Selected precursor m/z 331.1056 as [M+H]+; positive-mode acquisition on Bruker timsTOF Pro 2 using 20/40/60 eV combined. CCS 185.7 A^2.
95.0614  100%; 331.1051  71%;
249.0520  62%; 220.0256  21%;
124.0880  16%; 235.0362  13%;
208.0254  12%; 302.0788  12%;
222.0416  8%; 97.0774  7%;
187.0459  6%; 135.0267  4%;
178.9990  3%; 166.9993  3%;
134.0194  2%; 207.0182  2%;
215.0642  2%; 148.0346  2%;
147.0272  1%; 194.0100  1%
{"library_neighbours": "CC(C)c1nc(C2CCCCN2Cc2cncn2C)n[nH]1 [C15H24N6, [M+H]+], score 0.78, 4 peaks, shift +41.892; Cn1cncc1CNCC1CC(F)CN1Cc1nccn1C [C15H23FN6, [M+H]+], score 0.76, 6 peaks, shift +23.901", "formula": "C16H18N4S2", "smiles": "Cc1nc(-c2cc3c(s2)CCN(Cc2nccn2C)C3)cs1"}
